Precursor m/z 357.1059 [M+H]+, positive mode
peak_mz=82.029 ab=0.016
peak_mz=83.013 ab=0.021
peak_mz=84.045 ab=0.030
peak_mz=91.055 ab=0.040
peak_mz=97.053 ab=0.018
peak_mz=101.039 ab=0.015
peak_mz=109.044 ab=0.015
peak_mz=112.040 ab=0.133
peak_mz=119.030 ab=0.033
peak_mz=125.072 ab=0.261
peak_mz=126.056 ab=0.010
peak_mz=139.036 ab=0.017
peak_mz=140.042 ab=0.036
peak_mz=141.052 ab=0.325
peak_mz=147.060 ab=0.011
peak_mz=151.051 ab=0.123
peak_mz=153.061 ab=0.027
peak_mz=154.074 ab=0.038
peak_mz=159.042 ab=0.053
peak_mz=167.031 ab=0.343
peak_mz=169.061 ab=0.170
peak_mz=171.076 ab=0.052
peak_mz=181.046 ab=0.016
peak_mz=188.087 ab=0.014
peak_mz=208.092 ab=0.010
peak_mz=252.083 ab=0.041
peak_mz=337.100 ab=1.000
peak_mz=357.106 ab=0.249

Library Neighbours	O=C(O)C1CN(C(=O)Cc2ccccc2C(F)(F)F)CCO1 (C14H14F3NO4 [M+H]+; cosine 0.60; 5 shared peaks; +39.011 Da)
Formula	C16H15F3N2O4
Precursor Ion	C16H16F3N2O4+
Fragments	337.100 C16H15F2N2O4+, 171.076 C7H11N2O3+, 169.061 C7H9N2O3+, 159.042 C8H6F3+, 154.074 C7H10N2O2+, 151.051 C7H7N2O2+, 140.042 C8H6F2+
Name	(1,3-dimethyl-2,6-dioxo-1,2,3,6-tetrahydropyrimidin-4-yl)methyl 2-[3-(trifluoromethyl)phenyl]acetate
Smiles	Cn1c(COC(=O)Cc2cccc(C(F)(F)F)c2)cc(=O)n(C)c1=O
Instrument	Bruker timsTOF Pro 2
Collision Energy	20/40/60 eV combined
Ccs	170.0
